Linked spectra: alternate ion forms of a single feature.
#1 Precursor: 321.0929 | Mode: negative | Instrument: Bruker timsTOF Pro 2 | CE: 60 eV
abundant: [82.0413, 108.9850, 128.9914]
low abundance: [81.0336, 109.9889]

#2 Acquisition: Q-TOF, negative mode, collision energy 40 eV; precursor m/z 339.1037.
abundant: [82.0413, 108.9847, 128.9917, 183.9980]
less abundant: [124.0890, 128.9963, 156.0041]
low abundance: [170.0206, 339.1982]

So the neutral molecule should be 340.1107 from 321.0929 as [M-H-H2O]-, 340.1110 from 339.1037 as [M-H]-.
- Based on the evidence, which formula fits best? C15H18ClFN4O2
- Which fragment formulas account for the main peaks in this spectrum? from the [M-H]- precursor, 183.9980 C8H4ClFNO-, 156.0041 C7H4ClFN-, 128.9917 C6H3ClF-, 108.9847 C6H2Cl-, 82.0413 C3H4N3-
- Translate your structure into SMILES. CCCn1nccc1NC(=O)NC(CO)c1ccc(Cl)c(F)c1
- Which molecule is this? 1-[1-(4-chloro-3-fluorophenyl)-2-hydroxyethyl]-3-(1-propyl-1H-pyrazol-5-yl)urea
